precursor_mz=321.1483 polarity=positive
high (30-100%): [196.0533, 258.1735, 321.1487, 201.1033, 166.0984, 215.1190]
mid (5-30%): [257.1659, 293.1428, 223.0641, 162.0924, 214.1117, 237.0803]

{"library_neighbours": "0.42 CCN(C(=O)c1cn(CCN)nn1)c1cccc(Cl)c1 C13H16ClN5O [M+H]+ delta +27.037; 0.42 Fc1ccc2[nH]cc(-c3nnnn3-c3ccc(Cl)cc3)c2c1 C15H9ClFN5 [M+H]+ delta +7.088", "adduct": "[M+H]+", "candidate_formulas": "C16H21ClN4O (+2.0 ppm), C9H23F2N4O4P (-4.6 ppm), C10H22F2N2O7 (+4.7 ppm), C9H18ClFN10 (+6.8 ppm); 44 CHNOPSFCl formulas within 10 ppm", "formula": "C16H21ClN4O", "smiles": "CCN(C(=O)c1cn(CCC(C)C)nn1)c1ccccc1Cl", "instrument": "Bruker timsTOF Pro 2", "collision_energy": "20 eV", "ccs": "171.9"}
